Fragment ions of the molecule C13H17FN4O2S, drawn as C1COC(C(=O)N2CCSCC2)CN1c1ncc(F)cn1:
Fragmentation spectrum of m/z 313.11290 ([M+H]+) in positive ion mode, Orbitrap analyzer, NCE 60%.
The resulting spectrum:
{68.04938, 3} C4H6N+
{69.03336, 3} C4H5O+
{76.02144, 3} C2H6NS+
{104.05270, 11} C4H10NS+
{114.04614, 7} C4H5FN3+
{115.03012, 2}
{126.04609, 100} C5H5FN3+
{137.05086, 2} C7H6FN2+
{138.04621, 6} C6H5FN3+
{140.06178, 3} C6H7FN3+
{153.06946, 3}
{154.04065, 2} C6H5FN3O+
{154.07734, 97} C7H9FN3+
{164.06180, 34} C8H7FN3+
{182.07243, 67} C8H9FN3O+
